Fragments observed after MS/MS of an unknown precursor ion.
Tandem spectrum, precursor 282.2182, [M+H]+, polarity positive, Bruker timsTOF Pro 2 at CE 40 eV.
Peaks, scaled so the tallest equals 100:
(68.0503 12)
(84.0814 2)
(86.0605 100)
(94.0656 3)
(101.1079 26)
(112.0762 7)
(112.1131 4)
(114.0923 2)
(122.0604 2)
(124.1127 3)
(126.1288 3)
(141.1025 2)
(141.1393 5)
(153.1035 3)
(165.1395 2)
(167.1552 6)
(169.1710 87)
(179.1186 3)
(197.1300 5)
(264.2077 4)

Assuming [M+H]+, subtracting the adduct gives 282.2182 - 1.0073 = 281.2109 Da for the neutral.
Candidates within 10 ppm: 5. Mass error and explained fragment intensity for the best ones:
C8H27N9S -0.3 ppm, 16%
C15H27N3O2 +2.1 ppm, 100%
C8H24FN9O +7.6 ppm, 53%
The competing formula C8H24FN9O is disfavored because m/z 169.1710, explained by C15H27N3O2 as C10H21N2+, is not a subformula ion of it.
Most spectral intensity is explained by C15H27N3O2; it sits at +2.1 ppm with RDBE 4.
Fragment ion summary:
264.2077 C15H26N3O+, loss of water (H2O)
197.1300 C10H17N2O2+, loss of C5H11N
169.1710 C10H21N2+, loss of C5H7NO2
167.1552 C10H19N2+, loss of C5H9NO2
141.1393 C8H17N2+, loss of C7H11NO2
112.0762 C6H10NO+, loss of C9H18N2O
101.1079 C5H13N2+, loss of C10H15NO2
86.0605 C4H8NO+, loss of C11H20N2O
68.0503 C4H6N+, loss of C11H22N2O2
Bond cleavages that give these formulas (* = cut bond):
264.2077 *C1CNC(C(=O)N2CCCN(C3CCCC3)CC2)C1
197.1300 *CCCN(CC*)C(=O)C1CC(O)CN1
169.1710 *N1CCCN(C2CCCC2)CC1
167.1552 *N1CCCN(C2CCCC2)CC1
The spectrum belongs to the C15H27N3O2 compound O=C(C1CC(O)CN1)N1CCCN(C2CCCC2)CC1.
